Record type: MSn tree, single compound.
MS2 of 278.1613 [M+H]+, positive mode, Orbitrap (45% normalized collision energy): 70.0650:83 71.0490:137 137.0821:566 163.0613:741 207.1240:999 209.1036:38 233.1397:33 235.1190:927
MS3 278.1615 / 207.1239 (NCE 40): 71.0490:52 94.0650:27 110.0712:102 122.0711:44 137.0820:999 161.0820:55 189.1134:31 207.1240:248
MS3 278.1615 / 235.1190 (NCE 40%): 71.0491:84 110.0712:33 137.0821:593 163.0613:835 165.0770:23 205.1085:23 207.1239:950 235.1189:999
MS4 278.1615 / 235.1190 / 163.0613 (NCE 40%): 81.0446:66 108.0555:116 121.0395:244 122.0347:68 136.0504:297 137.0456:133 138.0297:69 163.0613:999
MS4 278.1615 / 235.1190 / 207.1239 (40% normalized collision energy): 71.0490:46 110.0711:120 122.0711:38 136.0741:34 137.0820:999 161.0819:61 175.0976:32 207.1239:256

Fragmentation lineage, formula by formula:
C13H20N5O2+, minus C3H5NO gives C10H15N4O+
C13H20N5O2+, minus C2H5N gives C11H15N4O2+, minus C4H8O gives C7H7N4O+
C13H20N5O2+, minus C2H5N gives C11H15N4O2+, minus CO gives C10H15N4O+
Formula: C13H19N5O2
Smiles: O=C(Nc1cnc(N2CCNCC2)nc1)C1CCCO1
